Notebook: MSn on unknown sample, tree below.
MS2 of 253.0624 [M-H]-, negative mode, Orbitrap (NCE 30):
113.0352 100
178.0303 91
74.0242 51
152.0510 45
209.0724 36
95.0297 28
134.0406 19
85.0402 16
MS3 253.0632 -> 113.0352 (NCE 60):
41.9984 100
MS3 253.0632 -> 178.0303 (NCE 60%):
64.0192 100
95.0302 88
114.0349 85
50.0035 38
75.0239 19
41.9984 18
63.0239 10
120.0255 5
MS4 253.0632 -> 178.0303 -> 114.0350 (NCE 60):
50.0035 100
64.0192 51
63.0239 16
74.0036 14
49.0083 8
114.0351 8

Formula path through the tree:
C11H10FN2O4- -(C7H5FO2)-> C4H5N2O2-
C11H10FN2O4- -(C2H5NO2)-> C9H5FNO2- -(CHFO2)-> C8H4N-
Formula	C11H11FN2O4
Smiles	O=C(O)CNC(=O)CNC(=O)c1ccc(F)cc1
